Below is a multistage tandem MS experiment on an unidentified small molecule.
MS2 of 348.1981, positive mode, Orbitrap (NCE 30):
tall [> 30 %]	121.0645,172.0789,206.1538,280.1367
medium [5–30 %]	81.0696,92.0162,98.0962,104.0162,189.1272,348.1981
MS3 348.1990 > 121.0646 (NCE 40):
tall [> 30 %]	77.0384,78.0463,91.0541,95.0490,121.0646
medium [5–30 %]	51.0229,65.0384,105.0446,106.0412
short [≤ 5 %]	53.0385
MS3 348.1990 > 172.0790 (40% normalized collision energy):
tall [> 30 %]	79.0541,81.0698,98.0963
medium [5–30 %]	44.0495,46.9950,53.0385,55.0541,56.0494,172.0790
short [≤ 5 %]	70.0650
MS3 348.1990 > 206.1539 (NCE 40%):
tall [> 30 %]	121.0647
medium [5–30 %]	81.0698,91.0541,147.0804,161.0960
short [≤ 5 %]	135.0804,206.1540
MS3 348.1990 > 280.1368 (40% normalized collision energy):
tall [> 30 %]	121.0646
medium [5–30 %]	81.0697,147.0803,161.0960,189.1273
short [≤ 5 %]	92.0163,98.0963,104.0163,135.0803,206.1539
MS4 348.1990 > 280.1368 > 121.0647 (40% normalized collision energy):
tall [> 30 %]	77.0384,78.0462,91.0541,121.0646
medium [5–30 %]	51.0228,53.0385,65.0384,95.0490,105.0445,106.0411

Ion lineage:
C20H30NO2S+ -(C12H21NOS)-> C8H9O+
C20H30NO2S+ -(C12H16O)-> C8H14NOS+
C20H30NO2S+ -(C7H10OS)-> C13H20NO+
C20H30NO2S+ -(C5H8)-> C15H22NO2S+ -(C7H13NOS)-> C8H9O+
adduct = [M+H]+
formula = C20H29NO2S
smiles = C1(SCC(=O)N2CCCCC(c3ccc(OC)cc3)C2)CCCC1
